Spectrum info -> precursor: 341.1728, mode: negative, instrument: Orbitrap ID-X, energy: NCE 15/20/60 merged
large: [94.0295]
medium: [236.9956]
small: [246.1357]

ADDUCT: [M-H]-
FORMULA: C17H22N6O2
FRAGMENTS: 246.1357 C12H16N5O-, 94.0295 C5H4NO-
SMILES: C1Cc2nc(C)nn2CC1NC(=O)N1CCC(Oc2ccncc2)C1
